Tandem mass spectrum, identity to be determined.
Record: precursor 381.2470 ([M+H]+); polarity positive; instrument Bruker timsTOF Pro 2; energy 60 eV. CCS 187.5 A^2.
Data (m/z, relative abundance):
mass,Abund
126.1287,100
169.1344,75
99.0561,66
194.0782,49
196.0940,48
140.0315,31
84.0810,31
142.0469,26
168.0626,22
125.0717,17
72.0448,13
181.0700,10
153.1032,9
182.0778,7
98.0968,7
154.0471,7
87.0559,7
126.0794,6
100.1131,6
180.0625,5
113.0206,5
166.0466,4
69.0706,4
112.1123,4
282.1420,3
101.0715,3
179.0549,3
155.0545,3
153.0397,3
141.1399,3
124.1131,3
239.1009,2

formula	C20H30F2N4O
smiles	O=C(NCCN1CCC(C)CC1)NCC1CCN(c2ccc(F)c(F)c2)C1
